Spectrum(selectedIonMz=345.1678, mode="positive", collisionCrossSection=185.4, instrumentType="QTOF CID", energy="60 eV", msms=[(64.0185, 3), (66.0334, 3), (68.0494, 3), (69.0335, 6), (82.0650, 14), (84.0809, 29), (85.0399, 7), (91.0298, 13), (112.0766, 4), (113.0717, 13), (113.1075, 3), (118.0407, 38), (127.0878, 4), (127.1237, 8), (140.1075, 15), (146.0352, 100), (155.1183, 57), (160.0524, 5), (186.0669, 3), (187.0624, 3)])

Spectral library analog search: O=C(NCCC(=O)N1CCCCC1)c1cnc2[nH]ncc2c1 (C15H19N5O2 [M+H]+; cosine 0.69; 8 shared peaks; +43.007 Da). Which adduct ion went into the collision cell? [M+H]+. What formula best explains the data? C16H20N6O3. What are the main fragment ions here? 155.1183 C8H15N2O+, 146.0352 C7H4N3O+, 140.1075 C8H14NO+, 127.1237 C7H15N2+, 118.0407 C6H4N3+, 113.0717 C5H9N2O+, 84.0809 C5H10N+, 82.0650 C5H8N+. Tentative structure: CCN1CCN(C(=O)c2ccnc3c(C(N)=O)cnn23)C(C)(C)C1=O.
